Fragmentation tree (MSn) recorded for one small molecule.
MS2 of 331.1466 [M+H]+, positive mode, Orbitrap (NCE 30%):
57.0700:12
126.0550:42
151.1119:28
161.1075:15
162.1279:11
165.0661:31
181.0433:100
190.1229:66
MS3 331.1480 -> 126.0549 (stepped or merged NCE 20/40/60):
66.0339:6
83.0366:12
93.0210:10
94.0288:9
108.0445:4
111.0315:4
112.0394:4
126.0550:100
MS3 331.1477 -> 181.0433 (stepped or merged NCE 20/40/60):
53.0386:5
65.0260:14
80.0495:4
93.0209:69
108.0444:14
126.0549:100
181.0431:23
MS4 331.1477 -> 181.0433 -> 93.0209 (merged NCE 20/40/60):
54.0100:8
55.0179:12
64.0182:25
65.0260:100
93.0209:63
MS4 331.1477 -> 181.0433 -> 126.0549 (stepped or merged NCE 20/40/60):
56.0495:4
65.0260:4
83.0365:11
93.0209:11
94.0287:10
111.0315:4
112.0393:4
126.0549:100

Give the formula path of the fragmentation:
C18H23N2O2S+ -(C10H14O)-> C8H9N2OS+ -(C3H6NS)-> C5H3NO+
1. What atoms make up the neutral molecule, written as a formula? C18H22N2O2S
2. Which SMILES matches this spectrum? COc1cccc(N(C)C(=S)Oc2cccc(C(C)(C)C)c2)n1
3. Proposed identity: Pyributicarb
